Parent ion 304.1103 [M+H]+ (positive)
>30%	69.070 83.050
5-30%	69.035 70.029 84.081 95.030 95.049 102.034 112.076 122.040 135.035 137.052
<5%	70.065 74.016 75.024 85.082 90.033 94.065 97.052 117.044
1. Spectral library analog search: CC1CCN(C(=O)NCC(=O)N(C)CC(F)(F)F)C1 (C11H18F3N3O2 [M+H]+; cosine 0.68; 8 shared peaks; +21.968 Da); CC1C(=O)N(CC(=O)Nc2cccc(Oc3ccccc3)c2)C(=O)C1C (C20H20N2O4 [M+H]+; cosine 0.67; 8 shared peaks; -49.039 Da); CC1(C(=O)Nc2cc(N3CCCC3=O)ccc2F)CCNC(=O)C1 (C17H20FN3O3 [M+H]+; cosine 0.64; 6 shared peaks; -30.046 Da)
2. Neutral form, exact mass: 303.1019
3. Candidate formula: C15H14FN3O3
4. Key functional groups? imide, benzene ring, aryl fluoride
5. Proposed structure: CC1C(=O)N(Cc2nc(-c3ccccc3F)no2)C(=O)C1C
6. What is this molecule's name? 1-{[3-(2-fluorophenyl)-1,2,4-oxadiazol-5-yl]methyl}-3,4-dimethylpyrrolidine-2,5-dione
7. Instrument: Bruker timsTOF Pro 2
8. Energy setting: 60 eV
9. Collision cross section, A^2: 166.0
